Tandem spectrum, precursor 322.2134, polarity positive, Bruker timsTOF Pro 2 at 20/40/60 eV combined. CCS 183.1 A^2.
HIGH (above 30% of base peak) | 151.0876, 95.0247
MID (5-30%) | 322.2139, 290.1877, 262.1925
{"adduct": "[M+H]+", "precursor_ion": "C17H28N3O3+", "fragments": "290.1877 C16H24N3O2+, 262.1925 C15H24N3O+, 151.0876 C8H11N2O+, 95.0247 C4H3N2O+", "formula": "C17H27N3O3", "rdbe": "6", "groups": "ester; amide; methoxy; pyrazole", "smiles": "COC(=O)C1(NC(=O)c2cnn(C(C)(C)C)c2)CCC(C)CC1"}
